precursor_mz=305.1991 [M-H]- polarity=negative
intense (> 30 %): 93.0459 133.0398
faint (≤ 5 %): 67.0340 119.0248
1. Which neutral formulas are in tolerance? C9H26N10S (+0.4 ppm), C16H26N4O2 (+2.6 ppm), C15H31ClN2O2 (-3.4 ppm), C16H34OS2 (+4.1 ppm), C11H24F2N8 (-9.2 ppm); 11 CHNOPSFCl formulas within 10 ppm
2. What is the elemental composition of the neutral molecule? C16H26N4O2
3. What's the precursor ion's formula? C16H25N4O2-
4. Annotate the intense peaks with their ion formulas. 133.0398 C7H5N2O-; 93.0459 C5H5N2-
5. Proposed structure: CCC1CN(CC(=O)Nc2cccnc2)CCN1CC(C)O
6. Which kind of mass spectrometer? Bruker timsTOF Pro 2
7. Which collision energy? 60 eV
8. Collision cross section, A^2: 181.5
